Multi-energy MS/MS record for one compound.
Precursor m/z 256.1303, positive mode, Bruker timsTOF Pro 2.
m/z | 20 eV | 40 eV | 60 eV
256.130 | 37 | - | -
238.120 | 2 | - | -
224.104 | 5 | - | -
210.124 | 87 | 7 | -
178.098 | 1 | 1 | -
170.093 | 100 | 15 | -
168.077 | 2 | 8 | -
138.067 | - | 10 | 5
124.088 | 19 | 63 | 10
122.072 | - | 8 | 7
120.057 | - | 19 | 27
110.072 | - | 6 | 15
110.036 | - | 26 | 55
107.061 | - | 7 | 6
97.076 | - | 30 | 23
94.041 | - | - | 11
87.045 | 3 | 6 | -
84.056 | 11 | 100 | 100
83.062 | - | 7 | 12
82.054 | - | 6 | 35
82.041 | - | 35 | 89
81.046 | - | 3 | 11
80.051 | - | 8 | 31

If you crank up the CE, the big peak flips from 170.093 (C7H12N3O2+) to 84.056 (C3H6N3+).
adduct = [M+H]+
fragments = 210.124 C10H16N3O2+, 170.093 C7H12N3O2+, 138.067 C6H8N3O+, 124.088 C6H10N3+, 120.057 C6H6N3+, 110.072 C5H8N3+, 110.036 C4H4N3O+, 97.076 C5H9N2+
formula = C11H17N3O4
smiles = COCCC(=O)Nc1cnn(C(C)(C)C(=O)O)c1
